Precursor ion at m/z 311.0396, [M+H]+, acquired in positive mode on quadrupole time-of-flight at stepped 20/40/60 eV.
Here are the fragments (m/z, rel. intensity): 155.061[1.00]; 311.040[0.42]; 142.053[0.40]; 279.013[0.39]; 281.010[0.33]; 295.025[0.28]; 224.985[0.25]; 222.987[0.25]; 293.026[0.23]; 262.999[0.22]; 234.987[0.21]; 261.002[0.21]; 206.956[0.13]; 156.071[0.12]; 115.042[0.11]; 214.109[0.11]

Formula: C13H15BrN2O2
Groups: alcohol; methoxy; aniline nitrogen; nitrile; benzene ring; pyrrolidine; aryl bromide
Smiles: COC1CC(CO)N(c2ccc(C#N)cc2Br)C1
Name: 3-bromo-4-[(2S,4S)-2-(hydroxymethyl)-4-methoxypyrrolidin-1-yl]benzonitrile
